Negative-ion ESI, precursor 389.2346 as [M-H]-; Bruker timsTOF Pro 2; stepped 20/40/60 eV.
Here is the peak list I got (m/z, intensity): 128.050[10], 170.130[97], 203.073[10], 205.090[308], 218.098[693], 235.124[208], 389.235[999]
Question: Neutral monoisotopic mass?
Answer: 390.2420
Question: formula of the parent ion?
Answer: C24H29N4O-
Question: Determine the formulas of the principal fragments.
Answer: 235.124 C16H15N2-; 218.098 C16H12N-; 205.090 C15H11N-; 170.130 C8H16N3O-
Question: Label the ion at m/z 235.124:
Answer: C16H15N2-
Question: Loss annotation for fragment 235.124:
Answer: C8H14N2O
Question: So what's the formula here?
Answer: C24H30N4O
Question: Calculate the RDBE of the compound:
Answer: 12
Question: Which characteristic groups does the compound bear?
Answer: tertiary amine; urea; benzene ring; indole; pyrrolidine
Question: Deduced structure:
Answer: O=C(NCCCN1CCCC1)NCC(c1ccccc1)c1c[nH]c2ccccc12
Question: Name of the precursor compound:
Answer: 1-[2-(1H-indol-3-yl)-2-phenylethyl]-3-[3-(pyrrolidin-1-yl)propyl]urea
